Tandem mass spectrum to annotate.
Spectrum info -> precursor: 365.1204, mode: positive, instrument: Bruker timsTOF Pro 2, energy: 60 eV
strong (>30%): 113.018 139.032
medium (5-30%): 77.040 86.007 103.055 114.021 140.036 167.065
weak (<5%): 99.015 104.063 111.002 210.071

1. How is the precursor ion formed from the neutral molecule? [M+H]+
2. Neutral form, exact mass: 364.1125
3. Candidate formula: C17H21ClN4OS
4. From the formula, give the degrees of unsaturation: 9
5. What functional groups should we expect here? aniline nitrogen, urea, benzene ring, piperidine, thiazole, aryl chloride
6. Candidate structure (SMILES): Cc1cc(CNC(=O)NC2CCN(c3nccs3)CC2)ccc1Cl
